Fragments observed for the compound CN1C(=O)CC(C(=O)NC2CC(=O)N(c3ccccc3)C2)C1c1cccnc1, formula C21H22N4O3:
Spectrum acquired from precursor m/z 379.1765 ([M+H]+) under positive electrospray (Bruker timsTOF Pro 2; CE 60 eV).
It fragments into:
high: 104.0504 [C7H6N+]	117.0585 [C8H7N+]	132.0817 [C9H10N+]	160.0764 [C10H10NO+]
mid: 77.0393 [C6H5+]	91.0551 [C7H7+]	105.0705	115.0553 [C9H7+]	118.0658 [C8H8N+]	121.0768 [C7H9N2+]	130.0660 [C9H8N+]	131.0731 [C9H9N+]
low: 80.0502 [C5H6N+]	132.0453 [C8H6NO+]	142.0658 [C10H8N+]	146.0608 [C9H8NO+]
